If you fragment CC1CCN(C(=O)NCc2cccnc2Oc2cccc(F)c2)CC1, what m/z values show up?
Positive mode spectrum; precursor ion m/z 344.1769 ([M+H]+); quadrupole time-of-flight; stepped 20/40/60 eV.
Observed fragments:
Peak m/z	INTENSITY	assignment
100.1129	26	C6H14N+
126.0922	76	C7H12NO+
147.0612	14
154.0658	15
174.0722	30	C11H9FN+
202.0669	100	C12H9FNO+
245.0726	21	C13H10FN2O2+
344.1773	95	C19H23FN3O2+
CCS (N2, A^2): 185.9
